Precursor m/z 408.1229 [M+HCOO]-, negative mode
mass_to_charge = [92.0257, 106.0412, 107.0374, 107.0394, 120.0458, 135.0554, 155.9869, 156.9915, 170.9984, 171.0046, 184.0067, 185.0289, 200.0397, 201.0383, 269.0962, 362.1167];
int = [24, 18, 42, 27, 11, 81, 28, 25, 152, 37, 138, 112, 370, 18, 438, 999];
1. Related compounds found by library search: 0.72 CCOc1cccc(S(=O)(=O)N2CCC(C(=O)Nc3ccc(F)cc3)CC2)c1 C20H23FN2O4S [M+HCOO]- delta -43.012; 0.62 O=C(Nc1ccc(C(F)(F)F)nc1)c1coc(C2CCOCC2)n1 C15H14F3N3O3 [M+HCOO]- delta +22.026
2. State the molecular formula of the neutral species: C17H21N3O4S
3. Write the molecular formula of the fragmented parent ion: C18H22N3O6S-
4. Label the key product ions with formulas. 362.1167 C17H20N3O4S-, 269.0962 C12H17N2O3S-, 200.0397 C8H10NO3S-, 185.0289 C8H9O3S-, 184.0067 C7H6NO3S-, 135.0554 C7H7N2O-, 107.0374 C6H5NO-
5. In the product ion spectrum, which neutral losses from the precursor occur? CH2O2 (formic acid from the adduct) to 362.1167
6. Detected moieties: amide, sulfonamide, benzene ring, piperazine
7. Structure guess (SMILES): CCOc1ccc(S(=O)(=O)N2CCN(C(=O)c3ccc[nH]3)CC2)cc1
8. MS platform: Bruker timsTOF Pro 2
9. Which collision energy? 20/40/60 eV combined
10. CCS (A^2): 191.0
